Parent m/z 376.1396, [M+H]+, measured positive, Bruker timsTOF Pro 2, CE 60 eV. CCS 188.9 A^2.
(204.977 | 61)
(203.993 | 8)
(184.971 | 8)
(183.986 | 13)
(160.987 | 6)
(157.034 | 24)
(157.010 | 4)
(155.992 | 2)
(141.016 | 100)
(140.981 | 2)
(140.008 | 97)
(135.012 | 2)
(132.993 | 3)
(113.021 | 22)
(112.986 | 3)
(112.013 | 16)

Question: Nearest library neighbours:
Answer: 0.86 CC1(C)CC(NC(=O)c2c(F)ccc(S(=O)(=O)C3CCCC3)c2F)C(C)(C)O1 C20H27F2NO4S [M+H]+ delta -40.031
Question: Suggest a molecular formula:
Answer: C17H23F2NO4S
Question: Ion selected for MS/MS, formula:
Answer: C17H24F2NO4S+
Question: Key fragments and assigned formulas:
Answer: 204.977 C7H3F2O3S+, 140.008 C7H2F2O+, 113.021 C6H3F2+
Question: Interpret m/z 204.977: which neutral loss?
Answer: C10H21NO
Question: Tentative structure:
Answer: CCC(O)CCNC(=O)c1c(F)ccc(S(=O)(=O)C2CCCC2)c1F
